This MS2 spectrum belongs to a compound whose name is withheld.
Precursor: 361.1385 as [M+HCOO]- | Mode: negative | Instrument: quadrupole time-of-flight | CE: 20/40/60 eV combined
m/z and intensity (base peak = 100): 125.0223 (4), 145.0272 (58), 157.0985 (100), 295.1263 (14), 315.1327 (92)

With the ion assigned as [M+HCOO]-, the free molecule has mass 361.1385 - 44.9982 = 316.1403.
Elemental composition C15H19F3N2O2 (+1.4 ppm, RDBE 6), picked from 43 formulas within 10 ppm.
Assign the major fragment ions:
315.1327 C15H18F3N2O2-, loss of formic acid from the adduct (CH2O2)
295.1263 C15H17F2N2O2-, loss of CH3FO2
157.0985 C7H13N2O2-, loss of C9H7F3O2
145.0272 C7H4F3-, loss of C9H16N2O4
Pretty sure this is O=C(NCCc1cc(F)c(F)c(F)c1)N1CCCC(CO)C1 - formula checks out as C15H19F3N2O2.
